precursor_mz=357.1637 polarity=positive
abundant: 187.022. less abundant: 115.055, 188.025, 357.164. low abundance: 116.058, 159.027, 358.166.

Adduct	[M+H]+
Candidate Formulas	C20H24N2O2S (+1.6 ppm), C19H26ClFO3 (+2.7 ppm), C14H29ClN2O4S (+7.8 ppm), C12H22F6N2O3 (+8.3 ppm), C13H25FN2O8 (-8.6 ppm); 72 CHNOPSFCl formulas within 10 ppm
Formula	C20H24N2O2S
Smiles	CC(C)(C)C1NC(=O)CCC1NC(=O)c1ccc(-c2ccccc2)s1
Instrument	Bruker timsTOF Pro 2
Collision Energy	20/40/60 eV combined
Ccs	196.3
